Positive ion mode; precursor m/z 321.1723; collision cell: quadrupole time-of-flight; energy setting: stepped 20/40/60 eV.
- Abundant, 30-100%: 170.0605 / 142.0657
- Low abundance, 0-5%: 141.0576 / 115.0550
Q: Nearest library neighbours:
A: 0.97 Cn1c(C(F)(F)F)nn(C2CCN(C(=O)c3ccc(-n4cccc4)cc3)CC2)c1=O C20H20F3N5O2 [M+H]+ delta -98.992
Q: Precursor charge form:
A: [M+H]+
Q: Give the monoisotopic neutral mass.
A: 320.1637
Q: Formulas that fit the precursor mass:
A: C16H21FN4O2 (+0.5 ppm), C9H21FN10S (-1.6 ppm), C15H28O5S (-2.3 ppm), C19H20N4O (+4.1 ppm), C8H22F2N6O5 (+9.5 ppm); 28 CHNOPSFCl formulas within 10 ppm
Q: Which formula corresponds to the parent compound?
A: C19H20N4O
Q: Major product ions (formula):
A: 170.0605 C11H8NO+; 142.0657 C10H8N+; 141.0576 C10H7N+
Q: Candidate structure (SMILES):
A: c1ccc2cccnc2c1CC(=O)N1CCCC(n2cccn2)C1
